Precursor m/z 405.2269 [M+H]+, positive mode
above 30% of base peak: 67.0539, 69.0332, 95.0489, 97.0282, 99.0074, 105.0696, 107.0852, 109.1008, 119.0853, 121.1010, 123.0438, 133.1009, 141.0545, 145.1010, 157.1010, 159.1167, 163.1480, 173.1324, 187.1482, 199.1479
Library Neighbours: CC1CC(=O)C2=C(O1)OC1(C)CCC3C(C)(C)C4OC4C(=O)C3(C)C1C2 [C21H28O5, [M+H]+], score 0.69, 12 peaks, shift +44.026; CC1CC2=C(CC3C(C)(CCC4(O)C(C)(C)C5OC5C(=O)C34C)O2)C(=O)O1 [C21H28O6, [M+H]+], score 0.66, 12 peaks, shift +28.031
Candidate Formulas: C13H30F2N6O6 (+0.3 ppm), C23H32O6 (-0.7 ppm), C13H34Cl2N8O2 (+3.6 ppm), C12H34ClN8O3P (+4.0 ppm); 37 CHNOPSFCl formulas within 5 ppm
Formula: C23H32O6
Smiles: C(C)(=O)OC1CC(=O)C2(C)C3CC4=C(OC(C)CC4=O)OC3(C)CCC2C1(C)C
Instrument: Orbitrap ID-X
Collision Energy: NCE 60%
